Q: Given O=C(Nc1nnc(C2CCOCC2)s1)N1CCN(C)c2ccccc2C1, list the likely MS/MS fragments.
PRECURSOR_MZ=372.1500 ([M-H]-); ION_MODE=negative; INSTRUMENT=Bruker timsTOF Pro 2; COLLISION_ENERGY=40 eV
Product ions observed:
mass/charge   norm. int. %  label
=========================================
110.036       2
161.108       23            C10H13N2-
184.055       12            C7H10N3OS-
229.110       100
372.151       11            C18H22N5O2S-
